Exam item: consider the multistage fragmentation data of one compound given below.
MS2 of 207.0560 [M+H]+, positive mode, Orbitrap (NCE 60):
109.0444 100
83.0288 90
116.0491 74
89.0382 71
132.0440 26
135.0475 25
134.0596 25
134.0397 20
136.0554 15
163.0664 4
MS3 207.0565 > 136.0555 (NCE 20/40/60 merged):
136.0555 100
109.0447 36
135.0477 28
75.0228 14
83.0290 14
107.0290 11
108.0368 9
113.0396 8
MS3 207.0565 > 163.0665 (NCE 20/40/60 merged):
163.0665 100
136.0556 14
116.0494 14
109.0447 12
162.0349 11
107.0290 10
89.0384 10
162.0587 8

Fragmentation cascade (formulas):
C10H8FN2O2+ -(CO2)-> C9H8FN2+
formula: C10H7FN2O2
smiles: O=C(O)c1ccc(-n2cccn2)c(F)c1
name: 3-fluoro-4-(1H-pyrazol-1-yl)benzoic acid
